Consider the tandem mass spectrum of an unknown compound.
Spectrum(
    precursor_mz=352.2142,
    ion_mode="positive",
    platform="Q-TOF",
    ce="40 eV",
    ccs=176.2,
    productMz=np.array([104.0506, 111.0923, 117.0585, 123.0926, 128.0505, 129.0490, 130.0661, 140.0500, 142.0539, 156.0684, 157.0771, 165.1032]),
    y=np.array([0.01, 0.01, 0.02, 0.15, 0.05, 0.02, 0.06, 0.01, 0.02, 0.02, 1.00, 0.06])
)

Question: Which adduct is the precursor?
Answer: [M+H]+
Question: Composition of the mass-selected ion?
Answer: C20H26N5O+
Question: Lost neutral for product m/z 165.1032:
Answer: C11H13N3
Question: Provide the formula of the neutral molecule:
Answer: C20H25N5O
Question: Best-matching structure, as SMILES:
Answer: Cc1nn(C)c(C)c1CCC(=O)N(C)Cc1cnn(-c2ccccc2)c1
